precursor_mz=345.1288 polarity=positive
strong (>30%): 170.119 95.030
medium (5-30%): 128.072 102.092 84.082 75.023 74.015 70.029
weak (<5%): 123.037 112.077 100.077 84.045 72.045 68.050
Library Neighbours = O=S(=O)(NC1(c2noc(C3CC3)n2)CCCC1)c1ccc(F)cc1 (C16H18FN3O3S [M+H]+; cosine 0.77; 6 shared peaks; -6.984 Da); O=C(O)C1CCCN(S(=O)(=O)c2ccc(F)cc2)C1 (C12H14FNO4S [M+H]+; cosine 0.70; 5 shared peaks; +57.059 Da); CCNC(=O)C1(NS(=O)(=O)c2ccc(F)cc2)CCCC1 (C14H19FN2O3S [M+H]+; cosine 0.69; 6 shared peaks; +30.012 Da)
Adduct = [M+H]+
Neutral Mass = 344.1206
Formula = C15H21FN2O4S
Smiles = c1(F)ccc(S(=O)(=O)NCCCC(=O)N2CCOC(C)C2)cc1
Instrument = Bruker timsTOF Pro 2
Collision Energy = 60 eV
Ccs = 177.7
